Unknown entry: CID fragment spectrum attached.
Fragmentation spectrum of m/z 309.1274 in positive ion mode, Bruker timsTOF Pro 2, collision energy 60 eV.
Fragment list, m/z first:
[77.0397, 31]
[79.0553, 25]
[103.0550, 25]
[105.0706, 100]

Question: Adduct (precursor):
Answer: [M+H]+
Question: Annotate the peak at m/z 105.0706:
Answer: C8H9+
Question: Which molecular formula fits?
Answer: C15H20N2O3S
Question: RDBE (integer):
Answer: 7
Question: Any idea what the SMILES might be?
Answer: o1nc(CS(=O)(=O)Cc2cccc(C)c2)nc1CC(C)C
